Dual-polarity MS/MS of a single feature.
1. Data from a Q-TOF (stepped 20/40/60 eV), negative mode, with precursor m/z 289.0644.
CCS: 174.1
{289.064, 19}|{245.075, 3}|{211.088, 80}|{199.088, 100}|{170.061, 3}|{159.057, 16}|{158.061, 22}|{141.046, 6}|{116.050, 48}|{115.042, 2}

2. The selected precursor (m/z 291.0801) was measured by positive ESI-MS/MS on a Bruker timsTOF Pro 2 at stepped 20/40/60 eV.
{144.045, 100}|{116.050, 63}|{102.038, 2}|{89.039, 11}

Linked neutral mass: 290.0717 from 289.0644 as [M-H]-; 290.0728 from 291.0801 as [M+H]+
Question: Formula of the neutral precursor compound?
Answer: C14H14N2O3S
Question: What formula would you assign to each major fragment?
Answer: from the [M-H]- precursor, 211.088 C13H11N2O-; 199.088 C12H11N2O-; 159.057 C9H7N2O-; 141.046 C9H5N2-; 116.050 C8H6N-
Question: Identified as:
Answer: 3-(1H-indole-7-amido)thiolane-3-carboxylic acid
Question: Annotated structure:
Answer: c12cccc(C(=O)NC3(C(=O)O)CCSC3)c1[nH]cc2
